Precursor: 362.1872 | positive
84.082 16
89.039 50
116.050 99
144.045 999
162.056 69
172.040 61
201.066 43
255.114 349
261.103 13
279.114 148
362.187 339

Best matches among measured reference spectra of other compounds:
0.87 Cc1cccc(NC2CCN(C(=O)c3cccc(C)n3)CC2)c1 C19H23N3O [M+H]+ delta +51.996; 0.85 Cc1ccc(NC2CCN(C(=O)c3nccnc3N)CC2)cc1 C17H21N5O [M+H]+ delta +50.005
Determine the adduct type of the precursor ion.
[M+H]+
Q: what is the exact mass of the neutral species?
361.1790
So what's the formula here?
C22H23N3O2
Give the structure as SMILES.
Cc1ccccc1NC1CCN(C(=O)c2cc(=O)c3ccccc3[nH]2)CC1
Instrument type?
Bruker timsTOF Pro 2
Collision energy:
stepped 20/40/60 eV
CCS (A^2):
182.7
